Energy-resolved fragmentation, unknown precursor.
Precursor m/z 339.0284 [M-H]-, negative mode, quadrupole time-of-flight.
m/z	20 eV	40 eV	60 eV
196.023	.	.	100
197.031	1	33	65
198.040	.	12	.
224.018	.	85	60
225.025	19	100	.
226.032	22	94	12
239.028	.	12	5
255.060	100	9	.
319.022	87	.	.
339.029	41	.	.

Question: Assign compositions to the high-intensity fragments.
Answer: 319.022 C14H11N2O3S2-, 226.032 C13H8NOS-, 225.025 C13H7NOS-, 224.018 C13H6NOS-, 197.031 C12H7NS-, 196.023 C12H6NS-
Question: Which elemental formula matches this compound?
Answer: C14H13FN2O3S2
Question: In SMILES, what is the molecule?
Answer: CNS(=O)(=O)c1ccc2c(c1)N(C(=O)c1sccc1F)CC2
